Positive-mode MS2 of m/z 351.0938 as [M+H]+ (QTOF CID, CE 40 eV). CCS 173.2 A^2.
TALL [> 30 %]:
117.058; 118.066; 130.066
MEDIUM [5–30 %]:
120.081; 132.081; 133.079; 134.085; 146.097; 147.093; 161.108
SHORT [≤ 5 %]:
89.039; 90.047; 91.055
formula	C17H19ClN2O2S
smiles	Cc1ccc(Cl)cc1S(=O)(=O)N1CCN(C)Cc2ccccc21
